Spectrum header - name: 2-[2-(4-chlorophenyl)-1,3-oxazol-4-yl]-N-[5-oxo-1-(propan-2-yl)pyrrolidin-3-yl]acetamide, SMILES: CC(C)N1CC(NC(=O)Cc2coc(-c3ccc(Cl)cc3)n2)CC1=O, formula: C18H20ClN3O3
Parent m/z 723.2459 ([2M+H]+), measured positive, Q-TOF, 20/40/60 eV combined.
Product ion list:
strong (>30%): 362.127
medium (5-30%): 126.092
weak (<5%): 220.016
Ion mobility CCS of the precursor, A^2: 264.8
